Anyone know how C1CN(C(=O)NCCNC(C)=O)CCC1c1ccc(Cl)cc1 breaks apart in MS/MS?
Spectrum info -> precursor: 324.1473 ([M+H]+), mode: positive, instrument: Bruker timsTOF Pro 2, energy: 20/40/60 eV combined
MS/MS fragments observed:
Mass,Intensity,label
85.0768,0.10,C4H9N2+
87.0560,0.48,C3H7N2O+
115.0547,0.05,C9H7+
116.0623,0.04,C9H8+
125.0156,0.35,C7H6Cl+
128.0627,0.05,C10H8+
129.0687,0.26,C10H9+
143.0859,0.06,C11H11+
144.0936,0.12,C11H12+
151.0313,0.07,C9H8Cl+
179.0623,0.09,C11H12Cl+
180.0603,0.02,
196.0893,1.00,C11H15ClN+
222.0688,0.10,C12H13ClNO+
265.1110,0.05,C14H18ClN2O+
324.1482,0.05,C16H23ClN3O2+
